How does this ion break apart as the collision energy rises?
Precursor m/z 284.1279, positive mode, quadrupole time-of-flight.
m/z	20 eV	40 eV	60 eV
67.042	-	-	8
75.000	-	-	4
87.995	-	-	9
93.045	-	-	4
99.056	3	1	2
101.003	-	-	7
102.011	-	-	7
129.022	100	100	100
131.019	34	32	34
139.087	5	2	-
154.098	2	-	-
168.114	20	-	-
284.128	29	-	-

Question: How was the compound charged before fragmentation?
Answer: [M+H]+
Question: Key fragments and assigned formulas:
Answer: 168.114 C8H14N3O+, 129.022 C5H6ClN2+
Question: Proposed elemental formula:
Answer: C12H18ClN5O
Question: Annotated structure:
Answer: N1(C)C(=O)NC2CN(Cc3c(Cl)cnn3C)CCC21
Question: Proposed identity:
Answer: (3aR,7aS)-5-[(4-chloro-1-methyl-1H-pyrazol-5-yl)methyl]-1-methyl-octahydro-1H-imidazo[4,5-c]pyridin-2-one
